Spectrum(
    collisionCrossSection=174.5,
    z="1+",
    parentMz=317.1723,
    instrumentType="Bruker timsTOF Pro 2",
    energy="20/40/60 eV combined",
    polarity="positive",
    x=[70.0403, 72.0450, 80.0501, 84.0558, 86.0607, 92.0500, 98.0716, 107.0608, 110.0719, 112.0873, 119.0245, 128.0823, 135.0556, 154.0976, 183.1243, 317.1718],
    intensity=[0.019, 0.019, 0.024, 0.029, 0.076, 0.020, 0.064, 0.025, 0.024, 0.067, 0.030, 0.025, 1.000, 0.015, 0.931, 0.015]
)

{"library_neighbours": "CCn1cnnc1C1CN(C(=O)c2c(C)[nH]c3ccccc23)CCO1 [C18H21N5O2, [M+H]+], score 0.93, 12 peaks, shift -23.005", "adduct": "[M+H]+", "candidate_formulas": "C15H20N6O2 (+0.8 ppm), C17H29ClOS (+7.1 ppm), C13H19F3N6 (+8.5 ppm); 31 CHNOPSFCl formulas within 10 ppm", "formula": "C15H20N6O2", "groups": "urea; pyridine; morpholine", "smiles": "CCn1cnnc1C1CN(C(=O)Nc2cncc(C)c2)CCO1"}
